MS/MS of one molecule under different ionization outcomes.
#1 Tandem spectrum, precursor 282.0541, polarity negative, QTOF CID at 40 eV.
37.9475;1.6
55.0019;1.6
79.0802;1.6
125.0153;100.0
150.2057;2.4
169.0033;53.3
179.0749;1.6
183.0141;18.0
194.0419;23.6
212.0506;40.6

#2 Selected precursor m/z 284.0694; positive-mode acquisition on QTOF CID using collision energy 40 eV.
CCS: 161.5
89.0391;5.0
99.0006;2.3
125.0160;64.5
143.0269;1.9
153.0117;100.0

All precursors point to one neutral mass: 283.0614 from 282.0541 as [M-H]-; 283.0621 from 284.0694 as [M+H]+.
1. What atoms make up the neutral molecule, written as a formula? C13H14ClNO4
2. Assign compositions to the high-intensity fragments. from the [M+H]+ precursor, 153.0117 C8H6ClO+, 125.0160 C7H6Cl+, 89.0391 C7H5+
3. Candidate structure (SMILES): C(=O)(c1ccc(Cl)c(C)c1)N1CCOC(C(=O)O)C1
4. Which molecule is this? 4-(4-chloro-3-methylbenzoyl)morpholine-2-carboxylic acid
